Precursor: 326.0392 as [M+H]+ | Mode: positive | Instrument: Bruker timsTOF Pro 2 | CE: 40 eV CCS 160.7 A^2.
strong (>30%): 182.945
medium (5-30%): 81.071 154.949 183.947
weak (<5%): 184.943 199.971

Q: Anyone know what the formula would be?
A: C14H16BrNO3
Q: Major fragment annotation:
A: 199.971 C7H7BrNO+, 182.945 C7H4BrO+, 154.949 C6H4Br+, 81.071 C6H9+
Q: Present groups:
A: carboxylic acid, amide, benzene ring, aryl bromide
Q: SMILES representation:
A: O=C(NC1CCC(C(=O)O)CC1)c1ccccc1Br
